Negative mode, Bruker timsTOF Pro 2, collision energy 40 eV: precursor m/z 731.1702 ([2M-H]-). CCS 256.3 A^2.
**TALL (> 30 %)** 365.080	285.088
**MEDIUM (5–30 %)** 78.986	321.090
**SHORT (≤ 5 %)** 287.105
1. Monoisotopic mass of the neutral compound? 366.0886
2. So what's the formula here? C16H18N2O6S
3. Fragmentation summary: 285.088 C15H13N2O4-; 78.986 CH3O2S-
4. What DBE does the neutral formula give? 9
5. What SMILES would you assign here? CN(Cc1ccc(C(=O)O)cc1)C(=O)c1ccc(CNS(C)(=O)=O)o1
